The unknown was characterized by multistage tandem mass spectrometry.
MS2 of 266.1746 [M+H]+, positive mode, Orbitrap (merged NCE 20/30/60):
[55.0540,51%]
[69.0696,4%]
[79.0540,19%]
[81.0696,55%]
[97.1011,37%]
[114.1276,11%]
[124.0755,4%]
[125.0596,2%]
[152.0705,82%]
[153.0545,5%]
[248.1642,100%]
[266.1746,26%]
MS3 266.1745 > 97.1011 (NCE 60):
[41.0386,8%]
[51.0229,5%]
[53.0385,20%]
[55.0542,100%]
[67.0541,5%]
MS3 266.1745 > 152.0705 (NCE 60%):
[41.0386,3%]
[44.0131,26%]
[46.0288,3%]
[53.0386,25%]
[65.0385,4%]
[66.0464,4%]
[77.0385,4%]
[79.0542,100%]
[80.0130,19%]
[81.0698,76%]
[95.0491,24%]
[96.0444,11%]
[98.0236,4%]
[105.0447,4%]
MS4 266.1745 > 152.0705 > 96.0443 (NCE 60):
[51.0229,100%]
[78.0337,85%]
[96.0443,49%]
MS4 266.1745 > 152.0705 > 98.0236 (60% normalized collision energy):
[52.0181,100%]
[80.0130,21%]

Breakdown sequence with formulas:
C15H24NO3+ -(C8H11NO3)-> C7H13+
C15H24NO3+ -(C7H14O)-> C8H10NO2+ -(C3H4O)-> C5H6NO+
C15H24NO3+ -(C7H14O)-> C8H10NO2+ -(C4H6)-> C4H4NO2+
Formula	C15H23NO3
Smiles	CC1CCC(NC(=O)C2CC=CCC2C(=O)O)CC1
